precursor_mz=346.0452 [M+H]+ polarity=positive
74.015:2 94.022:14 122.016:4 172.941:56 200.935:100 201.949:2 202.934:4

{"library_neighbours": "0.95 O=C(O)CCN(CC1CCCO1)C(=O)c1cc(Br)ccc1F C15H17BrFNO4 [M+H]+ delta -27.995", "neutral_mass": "345.0376", "formula": "C14H17BrFNO3", "groups": "ester; amide; benzene ring; aryl fluoride; aryl bromide", "name": "propan-2-yl 3-[(2-bromo-6-fluorophenyl)formamido]-2-methylpropanoate", "smiles": "CC(C)OC(=O)C(C)CNC(=O)c1c(F)cccc1Br", "instrument": "Bruker timsTOF Pro 2", "collision_energy": "60 eV", "ccs": "165.6"}
